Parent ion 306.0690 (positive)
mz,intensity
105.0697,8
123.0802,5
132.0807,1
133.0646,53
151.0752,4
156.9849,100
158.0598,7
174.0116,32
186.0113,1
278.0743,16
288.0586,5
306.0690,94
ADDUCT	[M+H-H2O]+
CANDIDATE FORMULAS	C16H15ClFNO3 (-0.5 ppm), C8H17Cl2F2N5O2 (-1.4 ppm), C17H10F5N (-3.3 ppm), C11H18ClF4NOS (-3.4 ppm); 35 CHNOPSFCl formulas within 5 ppm
FORMULA	C16H15ClFNO3
SMILES	O=C(NCC1(O)CCCc2occc21)c1c(F)cccc1Cl
INSTRUMENT	Orbitrap ID-X
COLLISION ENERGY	NCE 20%
